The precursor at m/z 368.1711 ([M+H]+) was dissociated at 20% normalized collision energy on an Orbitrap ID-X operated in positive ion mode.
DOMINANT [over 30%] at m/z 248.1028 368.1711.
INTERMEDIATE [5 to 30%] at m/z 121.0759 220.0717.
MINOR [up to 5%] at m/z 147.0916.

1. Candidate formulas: C15H25F3N3O2P (+0.5 ppm), C14H22ClN9O (+0.7 ppm), C19H21N5O3 (-1.7 ppm), C12H26FN7OS2 (+3.8 ppm), C14H24F3N5OS (-4.2 ppm); 30 CHNOPSFCl formulas within 5 ppm
2. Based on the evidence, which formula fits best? C19H21N5O3
3. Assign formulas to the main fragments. 248.1028 C12H14N3O3+; 220.0717 C10H10N3O3+; 121.0759 C7H9N2+
4. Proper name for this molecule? ETHYL 6-METHYL-4-[4-(PYRIDIN-2-YL)PIPERAZIN-1-YL]FURO[2,3-D]PYRIMIDINE-5-CARBOXYLATE
5. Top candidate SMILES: CCOC(=O)c1c(C)oc2ncnc(N3CCN(c4ccccn4)CC3)c12
